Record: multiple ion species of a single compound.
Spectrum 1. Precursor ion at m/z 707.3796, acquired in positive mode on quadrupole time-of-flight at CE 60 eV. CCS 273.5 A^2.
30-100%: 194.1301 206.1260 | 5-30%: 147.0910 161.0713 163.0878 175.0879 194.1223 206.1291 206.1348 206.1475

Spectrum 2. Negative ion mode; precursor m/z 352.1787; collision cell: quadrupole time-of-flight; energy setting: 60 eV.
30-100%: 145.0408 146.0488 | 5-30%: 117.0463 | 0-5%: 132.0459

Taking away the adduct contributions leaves 353.1862 from 707.3796 as [2M+H]+, 353.1860 from 352.1787 as [M-H]-.
formula	C19H23N5O2
fragments	from the [M-H]- precursor, 145.0408 C8H5N2O-; 117.0463 C7H5N2-
smiles	Cc1ccc2oc(NCC3CCC(=O)N(C)C3c3cnn(C)c3)nc2c1
